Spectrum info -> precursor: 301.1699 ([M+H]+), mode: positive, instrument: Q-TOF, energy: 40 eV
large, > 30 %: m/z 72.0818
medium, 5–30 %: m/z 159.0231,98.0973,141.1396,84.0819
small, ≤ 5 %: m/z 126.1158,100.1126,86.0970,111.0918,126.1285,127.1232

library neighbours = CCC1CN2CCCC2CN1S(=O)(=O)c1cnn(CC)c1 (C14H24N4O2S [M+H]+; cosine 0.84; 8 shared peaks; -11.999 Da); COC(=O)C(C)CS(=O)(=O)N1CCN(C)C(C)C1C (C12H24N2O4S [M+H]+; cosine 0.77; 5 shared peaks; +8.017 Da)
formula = C13H24N4O2S
groups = tertiary amine, sulfonamide, piperazine, pyrazole
smiles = CCN1CC(C)N(S(=O)(=O)c2cnn(CC)c2)C(C)C1
